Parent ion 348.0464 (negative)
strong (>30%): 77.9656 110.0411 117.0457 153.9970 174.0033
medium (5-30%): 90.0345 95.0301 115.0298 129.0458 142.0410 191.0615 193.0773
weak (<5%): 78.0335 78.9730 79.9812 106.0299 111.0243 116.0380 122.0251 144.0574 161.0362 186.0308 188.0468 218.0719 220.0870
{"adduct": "[M-H]-", "formula": "C15H12FN3O4S", "groups": "carboxylic acid, sulfonamide, benzene ring, imidazole, aryl fluoride", "smiles": "c1cccc(F)c1S(=O)(=O)NCc1nc2cc(C(=O)O)ccc2[nH]1", "name": "2-[(2-fluorobenzenesulfonamido)methyl]-1H-1,3-benzodiazole-5-carboxylic acid", "instrument": "Bruker timsTOF Pro 2", "collision_energy": "60 eV", "ccs": "168.5"}
